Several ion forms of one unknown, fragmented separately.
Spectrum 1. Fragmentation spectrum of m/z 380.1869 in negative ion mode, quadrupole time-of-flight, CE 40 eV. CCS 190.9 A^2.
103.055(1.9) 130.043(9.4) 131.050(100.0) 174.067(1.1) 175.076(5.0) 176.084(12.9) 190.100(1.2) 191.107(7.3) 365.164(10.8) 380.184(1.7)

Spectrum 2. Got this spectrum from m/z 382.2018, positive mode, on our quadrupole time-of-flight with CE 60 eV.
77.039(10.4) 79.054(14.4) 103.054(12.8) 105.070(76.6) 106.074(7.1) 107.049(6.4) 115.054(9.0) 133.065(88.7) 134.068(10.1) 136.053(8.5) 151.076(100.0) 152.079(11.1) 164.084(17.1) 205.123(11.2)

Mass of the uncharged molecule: 381.1942 from 380.1869 as [M-H]-, 381.1945 from 382.2018 as [M+H]+.
Question: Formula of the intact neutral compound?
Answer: C23H27NO4
Question: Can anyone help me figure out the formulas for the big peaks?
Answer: from the [M+H]+ precursor, 164.084 C10H12O2+, 151.076 C9H11O2+, 133.065 C9H9O+, 105.070 C8H9+, 79.054 C6H7+
Question: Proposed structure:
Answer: COc1ccc(C2(C(=O)NC3CCc4c(O)cccc43)CCCC2)cc1OC
Question: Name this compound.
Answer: 1-(3,4-dimethoxyphenyl)-N-(4-hydroxy-2,3-dihydro-1H-inden-1-yl)cyclopentane-1-carboxamide
